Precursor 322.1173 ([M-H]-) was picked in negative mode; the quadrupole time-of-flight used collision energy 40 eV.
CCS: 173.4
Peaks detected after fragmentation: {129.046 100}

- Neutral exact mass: 323.1245
- Which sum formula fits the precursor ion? C16H15F3N3O-
- Determine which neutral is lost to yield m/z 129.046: C8H10F3NO
- Molecular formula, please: C16H16F3N3O
- Suggested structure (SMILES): O=C(NC1CCC(C(F)(F)F)CC1)c1cnc2cnccc2c1
